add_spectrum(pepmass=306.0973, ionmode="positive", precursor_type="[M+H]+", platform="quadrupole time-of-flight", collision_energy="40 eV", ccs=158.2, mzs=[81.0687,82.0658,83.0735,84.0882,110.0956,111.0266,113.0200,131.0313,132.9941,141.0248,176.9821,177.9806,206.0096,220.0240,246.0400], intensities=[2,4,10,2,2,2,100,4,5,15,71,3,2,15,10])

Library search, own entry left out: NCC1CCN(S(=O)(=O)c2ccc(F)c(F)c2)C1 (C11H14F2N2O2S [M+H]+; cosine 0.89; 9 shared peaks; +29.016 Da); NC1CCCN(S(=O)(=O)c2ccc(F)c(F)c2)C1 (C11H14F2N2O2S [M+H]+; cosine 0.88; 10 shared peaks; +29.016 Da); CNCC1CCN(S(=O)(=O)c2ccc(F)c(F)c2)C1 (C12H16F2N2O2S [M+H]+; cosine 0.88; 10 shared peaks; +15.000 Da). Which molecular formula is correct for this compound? C13H17F2NO3S. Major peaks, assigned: 220.0240 C8H8F2NO2S+, 176.9821 C6H3F2O2S+, 113.0200 C6H3F2+. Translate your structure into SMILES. CC(O)C1CCCN(S(=O)(=O)c2cc(F)cc(F)c2)C1.
